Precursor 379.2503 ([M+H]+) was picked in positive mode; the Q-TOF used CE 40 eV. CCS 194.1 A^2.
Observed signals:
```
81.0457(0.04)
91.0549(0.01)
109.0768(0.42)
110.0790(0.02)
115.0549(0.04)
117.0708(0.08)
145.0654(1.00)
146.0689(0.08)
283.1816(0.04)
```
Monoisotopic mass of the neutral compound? 378.2420
Which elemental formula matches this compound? C23H30N4O
What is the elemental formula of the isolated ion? C23H31N4O+
MS2 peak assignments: 145.0654 C10H9O+; 117.0708 C9H9+; 115.0549 C9H7+; 109.0768 C6H9N2+; 81.0457 C4H5N2+
Calculate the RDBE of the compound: 11
So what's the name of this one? N-{6-azaspiro[2.5]octan-1-yl}-N-[(1-ethyl-1H-imidazol-2-yl)methyl]-2,3-dihydro-1H-indene-5-carboxamide
Candidate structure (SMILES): CCn1ccnc1CN(C(=O)c1ccc2c(c1)CCC2)C1CC12CCNCC2
